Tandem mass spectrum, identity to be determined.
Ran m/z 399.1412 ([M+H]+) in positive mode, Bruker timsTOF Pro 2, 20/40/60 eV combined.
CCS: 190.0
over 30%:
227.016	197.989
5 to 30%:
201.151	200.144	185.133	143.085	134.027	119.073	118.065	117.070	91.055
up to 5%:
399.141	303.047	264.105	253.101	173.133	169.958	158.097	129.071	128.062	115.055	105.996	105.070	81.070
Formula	C18H26N2O4S2
Smiles	O=S1(=O)CCN(S(=O)(=O)N2CC3(CCCCC3)C2c2ccccc2)CC1
